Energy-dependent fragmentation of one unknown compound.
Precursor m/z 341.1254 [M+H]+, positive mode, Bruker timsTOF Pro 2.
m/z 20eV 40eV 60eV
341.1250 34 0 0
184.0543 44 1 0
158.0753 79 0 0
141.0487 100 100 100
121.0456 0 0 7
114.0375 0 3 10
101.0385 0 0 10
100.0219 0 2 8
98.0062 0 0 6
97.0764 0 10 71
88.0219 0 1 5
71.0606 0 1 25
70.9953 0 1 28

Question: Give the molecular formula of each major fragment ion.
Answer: 184.0543 C7H10N3OS+; 71.0606 C3H7N2+
Question: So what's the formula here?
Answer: C15H18F2N4OS
Question: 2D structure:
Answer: CN(C)c1nc(CNC(=O)NCCc2c(F)cccc2F)cs1
